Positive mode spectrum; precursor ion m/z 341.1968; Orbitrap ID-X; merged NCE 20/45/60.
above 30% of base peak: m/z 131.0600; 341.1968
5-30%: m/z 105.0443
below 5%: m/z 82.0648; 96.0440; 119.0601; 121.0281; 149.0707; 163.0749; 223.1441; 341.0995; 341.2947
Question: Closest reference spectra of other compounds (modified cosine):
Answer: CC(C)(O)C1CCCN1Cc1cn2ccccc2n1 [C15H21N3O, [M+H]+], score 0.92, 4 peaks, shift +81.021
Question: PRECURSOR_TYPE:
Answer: [M+H]+
Question: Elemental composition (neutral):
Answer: C19H24N4O2
Question: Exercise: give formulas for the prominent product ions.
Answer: 131.0600 C8H7N2+
Question: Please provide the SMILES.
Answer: CN1CC2(CC3CCC(C2)N3Cc2cn3ccccc3n2)OCC1=O
